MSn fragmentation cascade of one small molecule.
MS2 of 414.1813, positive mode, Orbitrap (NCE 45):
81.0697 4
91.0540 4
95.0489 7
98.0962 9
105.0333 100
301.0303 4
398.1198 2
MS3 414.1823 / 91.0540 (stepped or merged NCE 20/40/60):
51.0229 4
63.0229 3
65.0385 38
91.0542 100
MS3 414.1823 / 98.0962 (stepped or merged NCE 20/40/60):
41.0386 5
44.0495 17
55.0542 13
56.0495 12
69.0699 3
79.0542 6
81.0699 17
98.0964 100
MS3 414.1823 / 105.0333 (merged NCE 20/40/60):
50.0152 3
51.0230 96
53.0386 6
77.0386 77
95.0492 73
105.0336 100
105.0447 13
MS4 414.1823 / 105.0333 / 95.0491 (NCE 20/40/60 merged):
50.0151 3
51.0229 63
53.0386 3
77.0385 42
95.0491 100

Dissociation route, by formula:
C25H24N3O3+, minus C18H17N3O3 gives C7H7+
C25H24N3O3+, minus C18H19N3O2 gives C7H5O+
{"adduct": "[M+H]+", "formula": "C25H23N3O3", "class": "Benzimidazoles", "smiles": "COC(=O)c1ccc2c(c1)nc(NC(=O)c1ccccc1)n2CCCc1ccccc1"}
